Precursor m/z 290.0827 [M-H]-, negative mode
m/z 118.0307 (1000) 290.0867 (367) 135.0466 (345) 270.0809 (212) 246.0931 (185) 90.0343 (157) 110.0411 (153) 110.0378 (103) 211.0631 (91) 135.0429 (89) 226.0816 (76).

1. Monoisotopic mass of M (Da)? 291.0907
2. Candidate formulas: C18H13NO3 (+1.5 ppm), C12H19Cl2N3O (-1.9 ppm), C15H14FNO4 (-2.4 ppm); 39 CHNOPSFCl formulas within 10 ppm
3. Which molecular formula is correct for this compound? C15H14FNO4
4. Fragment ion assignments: 270.0809 C15H12NO4-, 246.0931 C14H13FNO2-, 90.0343 C6H4N-
5. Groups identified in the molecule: carboxylic acid; amide; benzene ring; furan; aryl fluoride
6. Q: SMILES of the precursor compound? CCc1cc(C)c(C(=O)Nc2cc(C(=O)O)ccc2F)o1
7. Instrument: Bruker timsTOF Pro 2
8. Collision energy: 20/40/60 eV combined
9. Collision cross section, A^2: 178.6
